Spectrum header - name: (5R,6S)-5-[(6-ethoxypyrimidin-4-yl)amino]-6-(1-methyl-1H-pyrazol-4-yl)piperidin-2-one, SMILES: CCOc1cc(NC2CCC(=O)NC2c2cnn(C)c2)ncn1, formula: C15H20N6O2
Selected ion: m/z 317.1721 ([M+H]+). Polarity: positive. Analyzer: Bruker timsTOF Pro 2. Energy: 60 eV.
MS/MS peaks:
95.060, 100 [C5H7N2+] / 119.060, 50 [C7H7N2+] / 112.050, 42 [C4H6N3O+] / 145.077, 36 [C9H9N2+] / 186.067, 35 [C10H8N3O+] / 136.088, 33 [C7H10N3+] / 148.049, 31 [C7H6N3O+] / 158.071, 31 [C9H8N3+] / 107.060, 30 [C6H7N2+] / 109.076, 26 [C6H9N2+] / 131.060, 26 [C8H7N2+] / 157.064, 23 / 124.087, 22 [C6H10N3+] / 92.050, 21 [C6H6N+] / 118.052, 20 [C7H6N2+] / 133.077, 20 [C8H9N2+] / 172.085, 20 [C10H10N3+] / 104.049, 17 [C7H6N+] / 121.040, 16 [C6H5N2O+] / 134.071, 16 [C7H8N3+]
Ion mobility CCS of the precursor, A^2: 175.3
